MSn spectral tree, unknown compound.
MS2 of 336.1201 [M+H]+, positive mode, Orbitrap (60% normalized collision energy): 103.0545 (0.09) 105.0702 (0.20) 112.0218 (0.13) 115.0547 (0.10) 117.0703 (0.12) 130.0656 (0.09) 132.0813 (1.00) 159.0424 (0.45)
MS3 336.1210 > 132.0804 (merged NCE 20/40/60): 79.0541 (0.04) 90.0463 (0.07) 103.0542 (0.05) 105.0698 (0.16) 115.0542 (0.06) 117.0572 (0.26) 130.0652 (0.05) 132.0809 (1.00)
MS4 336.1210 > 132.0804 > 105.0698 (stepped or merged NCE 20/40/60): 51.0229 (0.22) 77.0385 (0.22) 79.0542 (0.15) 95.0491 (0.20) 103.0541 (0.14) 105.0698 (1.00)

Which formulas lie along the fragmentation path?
C18H17F3NO2+ -(C9H7F3O2)-> C9H10N+ -(CHN)-> C8H9+
Formula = C18H16F3NO2
Smiles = O=C(C(O)c1cccc(C(F)(F)F)c1)N1CCc2ccccc2C1
